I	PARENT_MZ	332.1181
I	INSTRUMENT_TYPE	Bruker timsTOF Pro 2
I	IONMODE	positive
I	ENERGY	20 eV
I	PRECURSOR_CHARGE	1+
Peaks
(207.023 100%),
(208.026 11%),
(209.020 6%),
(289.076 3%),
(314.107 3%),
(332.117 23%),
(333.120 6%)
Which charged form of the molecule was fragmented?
[M+H]+
Molecule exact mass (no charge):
331.1103
What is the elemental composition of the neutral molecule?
C15H17N5O2S
Determine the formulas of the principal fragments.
314.107 C15H16N5OS+; 207.023 C9H7N2O2S+
2D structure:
CCCc1cc(NC(=O)c2cnc3sc(C)c(C)n3c2=O)n[nH]1
